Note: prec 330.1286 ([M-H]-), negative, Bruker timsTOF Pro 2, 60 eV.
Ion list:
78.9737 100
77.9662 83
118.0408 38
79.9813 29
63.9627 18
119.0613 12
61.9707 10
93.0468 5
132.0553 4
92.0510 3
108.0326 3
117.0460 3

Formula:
C17H21N3O2S
Which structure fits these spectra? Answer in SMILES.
Cc1ccccc1C1CCN(c2ncccc2S(N)(=O)=O)CC1
